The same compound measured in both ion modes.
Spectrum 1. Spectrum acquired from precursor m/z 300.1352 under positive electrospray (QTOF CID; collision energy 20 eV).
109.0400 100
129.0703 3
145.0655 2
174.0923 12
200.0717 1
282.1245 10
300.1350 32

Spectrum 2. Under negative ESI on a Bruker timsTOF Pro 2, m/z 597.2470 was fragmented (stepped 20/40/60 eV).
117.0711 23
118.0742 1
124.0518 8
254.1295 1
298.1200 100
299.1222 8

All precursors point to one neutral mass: 299.1279 from 300.1352 as [M+H]+; 299.1271 from 597.2470 as [2M-H]-.
FORMULA: C16H17N3O3
FRAGMENTS: from the [M+H]+ precursor, 282.1245 C16H16N3O2+; 174.0923 C11H12NO+; 109.0400 C5H5N2O+
SMILES: Cn1cc(C(=O)N2CC(C(=O)O)C(c3ccccc3)C2)cn1
